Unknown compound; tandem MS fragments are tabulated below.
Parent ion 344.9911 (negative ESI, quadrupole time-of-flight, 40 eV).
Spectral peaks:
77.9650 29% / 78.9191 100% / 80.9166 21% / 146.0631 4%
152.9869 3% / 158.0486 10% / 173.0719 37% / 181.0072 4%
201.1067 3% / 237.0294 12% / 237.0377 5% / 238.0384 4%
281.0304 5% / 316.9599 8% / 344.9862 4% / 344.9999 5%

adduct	[M-H]-
formula	C12H15BrN2O3S
groups	amide, sulfonamide, benzene ring, aryl bromide
name	4-bromo-N-cyclobutyl-N-methyl-3-sulfamoylbenzamide
smiles	O=S(N)(=O)c1cc(C(=O)N(C)C2CCC2)ccc1Br
